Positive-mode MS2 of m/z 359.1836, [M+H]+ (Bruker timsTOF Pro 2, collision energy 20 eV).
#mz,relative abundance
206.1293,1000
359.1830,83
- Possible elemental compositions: C10H28ClN8O2P (+0.5 ppm), C17H22N6O3 (+2.7 ppm), C15H19FN10 (-4.2 ppm), C22H30S2 (-7.2 ppm), C15H21F3N6O (+9.6 ppm); 63 CHNOPSFCl formulas within 10 ppm
- From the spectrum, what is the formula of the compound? C17H22N6O3
- Ion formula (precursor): C17H23N6O3+
- Proposed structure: CCc1cc(O)nc(CN2CCCC2c2nc(C(=O)NC3CC3)no2)n1
